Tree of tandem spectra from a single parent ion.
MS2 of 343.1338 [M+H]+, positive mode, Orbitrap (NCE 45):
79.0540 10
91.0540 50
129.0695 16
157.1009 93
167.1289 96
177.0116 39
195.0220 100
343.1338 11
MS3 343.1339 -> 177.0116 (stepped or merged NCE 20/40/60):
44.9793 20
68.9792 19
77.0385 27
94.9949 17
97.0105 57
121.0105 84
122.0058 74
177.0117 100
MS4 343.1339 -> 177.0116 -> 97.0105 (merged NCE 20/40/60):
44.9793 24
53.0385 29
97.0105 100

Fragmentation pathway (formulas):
C16H19N6OS+ -(C8H14N4)-> C8H5N2OS+
{"formula": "C16H18N6OS", "smiles": "CC(C)c1nnc2n1CCN(C(=O)c1cc(-c3cccs3)[nH]n1)C2", "name": "5-[3-(PROPAN-2-YL)-5H,6H,7H,8H-[1,2,4]TRIAZOLO[4,3-A]PYRAZINE-7-CARBONYL]-3-(THIOPHEN-2-YL)-1H-PYRAZOLE"}
